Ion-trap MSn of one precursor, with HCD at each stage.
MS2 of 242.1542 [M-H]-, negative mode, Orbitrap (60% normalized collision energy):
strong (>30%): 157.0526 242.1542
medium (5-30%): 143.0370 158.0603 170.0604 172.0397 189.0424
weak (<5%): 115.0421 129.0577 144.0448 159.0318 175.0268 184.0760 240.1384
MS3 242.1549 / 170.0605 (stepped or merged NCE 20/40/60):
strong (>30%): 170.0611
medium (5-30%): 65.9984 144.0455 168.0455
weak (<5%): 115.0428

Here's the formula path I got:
C16H20NO-, minus C5H12 gives C11H8NO-
Formula: C16H21NO
Class: Organoheterocyclic compounds > Quinolines and derivatives
Smiles: CCCCCCCc1cc(=O)c2ccccc2[nH]1
Name: 2-heptylquinolin-4(1H)-one
Reported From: Ruta graveolens, Pseudomonas aeruginosa
